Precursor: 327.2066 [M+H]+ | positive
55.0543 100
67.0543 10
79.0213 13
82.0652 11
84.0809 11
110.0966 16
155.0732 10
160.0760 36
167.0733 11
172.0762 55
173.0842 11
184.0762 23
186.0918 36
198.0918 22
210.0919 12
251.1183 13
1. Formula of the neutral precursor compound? C20H26N2O2
2. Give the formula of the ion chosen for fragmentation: C20H27N2O2+
3. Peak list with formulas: 186.0918 C12H12NO+, 184.0762 C12H10NO+, 172.0762 C11H10NO+, 160.0760 C10H10NO+, 55.0543 C4H7+
4. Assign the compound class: Alkaloids and derivatives > Cinchona alkaloids
5. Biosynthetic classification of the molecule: Alkaloids; Tryptophan alkaloids
6. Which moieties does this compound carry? alcohol, methoxy, tertiary amine, benzene ring, pyridine, piperidine
7. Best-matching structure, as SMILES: CCC1CN2CCC1CC2C(O)c1ccnc2ccc(OC)cc12
8. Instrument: Orbitrap ID-X
9. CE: 60% (normalized)
